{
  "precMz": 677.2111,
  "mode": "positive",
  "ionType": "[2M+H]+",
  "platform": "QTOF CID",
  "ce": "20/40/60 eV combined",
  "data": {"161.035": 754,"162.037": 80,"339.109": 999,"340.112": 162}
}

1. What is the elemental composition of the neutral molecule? C17H14N4O4
2. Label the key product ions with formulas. 339.109 C17H15N4O4+, 161.035 C8H5N2O2+
3. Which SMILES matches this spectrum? COc1ccc(-c2noc(-c3cccc4[nH]c(=O)[nH]c34)n2)cc1OC
4. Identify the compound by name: 4-[3-(3,4-dimethoxyphenyl)-1,2,4-oxadiazol-5-yl]-2,3-dihydro-1H-1,3-benzodiazol-2-one
